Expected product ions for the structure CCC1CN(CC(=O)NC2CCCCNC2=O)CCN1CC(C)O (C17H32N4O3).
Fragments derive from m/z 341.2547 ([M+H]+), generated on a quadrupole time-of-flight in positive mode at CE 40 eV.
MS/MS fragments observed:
       mz     Abund
 185.1656       100
 156.1263        66
 100.0759        17
 111.0918        16
  84.0809        12
 126.1154        12
  86.0965        12
 112.1123        11
 102.0915        10
  70.0653         8
 183.1498         8
 129.1037         7
Ion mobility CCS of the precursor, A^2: 184.7
